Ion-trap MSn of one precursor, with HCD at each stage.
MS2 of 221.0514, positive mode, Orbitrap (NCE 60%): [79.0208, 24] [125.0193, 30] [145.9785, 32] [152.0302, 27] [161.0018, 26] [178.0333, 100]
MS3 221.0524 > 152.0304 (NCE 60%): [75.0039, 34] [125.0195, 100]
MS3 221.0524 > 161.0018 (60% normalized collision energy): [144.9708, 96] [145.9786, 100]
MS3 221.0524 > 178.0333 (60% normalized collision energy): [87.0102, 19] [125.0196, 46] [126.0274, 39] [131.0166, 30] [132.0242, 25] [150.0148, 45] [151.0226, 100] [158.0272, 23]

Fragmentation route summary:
C11H7F2N2O+ -(C2H3O)-> C9H4F2N2+
Name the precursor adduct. [M+H-H2O]+. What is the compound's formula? C11H8F2N2O2. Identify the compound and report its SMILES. Cc1cc(C(=O)O)nn1-c1ccc(F)cc1F.
